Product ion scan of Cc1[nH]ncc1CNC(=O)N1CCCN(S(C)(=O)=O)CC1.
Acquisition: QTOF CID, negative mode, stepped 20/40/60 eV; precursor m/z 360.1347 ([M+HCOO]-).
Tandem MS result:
strong (>30%): 177.0703 220.0760 314.1294
medium (5-30%): 271.1234 78.9860
weak (<5%): 93.9962
